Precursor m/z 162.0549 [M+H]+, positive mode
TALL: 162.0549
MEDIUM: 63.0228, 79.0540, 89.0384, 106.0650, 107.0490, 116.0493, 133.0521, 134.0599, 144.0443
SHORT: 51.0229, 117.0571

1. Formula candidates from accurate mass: C9H7NO2 (-0.3 ppm), C4H8ClN5 (+5.0 ppm)
2. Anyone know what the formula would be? C9H7NO2
3. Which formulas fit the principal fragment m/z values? 144.0443 C9H6NO+, 134.0599 C8H8NO+, 116.0493 C8H6N+
4. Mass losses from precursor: H2O (water) to 144.0443, CO (carbon monoxide) to 134.0599
5. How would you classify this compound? Quinolines and derivatives
6. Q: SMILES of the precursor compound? Oc1cnc2c(O)cccc2c1
7. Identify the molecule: Jineol
8. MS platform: Orbitrap ID-X, MSn scans merged into one pseudo-MS2
9. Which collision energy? NCE 20/40/60 merged
